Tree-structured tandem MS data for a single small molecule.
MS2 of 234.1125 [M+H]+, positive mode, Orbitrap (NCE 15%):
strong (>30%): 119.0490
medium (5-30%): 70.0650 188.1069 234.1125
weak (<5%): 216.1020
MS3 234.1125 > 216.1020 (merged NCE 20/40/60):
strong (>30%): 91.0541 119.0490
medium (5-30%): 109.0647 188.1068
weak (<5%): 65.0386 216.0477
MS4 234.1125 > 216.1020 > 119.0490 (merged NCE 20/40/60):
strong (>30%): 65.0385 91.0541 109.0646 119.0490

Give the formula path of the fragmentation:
C13H16NO3+ -(H2O)-> C13H14NO2+ -(C5H7NO)-> C8H7O+
formula: C13H15NO3
smiles: Cc1cccc(C(=O)N2CCCC2C(=O)O)c1
